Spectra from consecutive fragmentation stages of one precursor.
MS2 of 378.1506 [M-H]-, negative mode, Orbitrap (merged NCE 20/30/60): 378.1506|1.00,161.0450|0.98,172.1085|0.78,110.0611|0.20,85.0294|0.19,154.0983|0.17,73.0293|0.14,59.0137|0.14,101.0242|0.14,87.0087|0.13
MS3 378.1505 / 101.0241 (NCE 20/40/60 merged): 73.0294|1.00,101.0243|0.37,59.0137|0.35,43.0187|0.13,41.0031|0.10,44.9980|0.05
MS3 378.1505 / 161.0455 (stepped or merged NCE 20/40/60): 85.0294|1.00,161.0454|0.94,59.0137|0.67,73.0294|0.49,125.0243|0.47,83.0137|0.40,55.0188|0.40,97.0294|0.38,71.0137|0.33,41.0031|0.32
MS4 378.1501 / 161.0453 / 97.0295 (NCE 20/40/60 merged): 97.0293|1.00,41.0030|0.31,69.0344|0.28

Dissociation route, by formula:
C14H24N3O9-, minus C10H19N3O6 gives C4H5O3-
C14H24N3O9-, minus C8H15N3O4 gives C6H9O5-, minus CH4O3 gives C5H5O2-
Anyone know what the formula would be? C14H25N3O9
Q: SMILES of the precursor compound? CC1OC(OC2C(O)C(O)C(O)C(O)C2O)C(N)CC1N=C(N)C(=O)O
What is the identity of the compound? Kasuminl
Genus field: Streptomyces
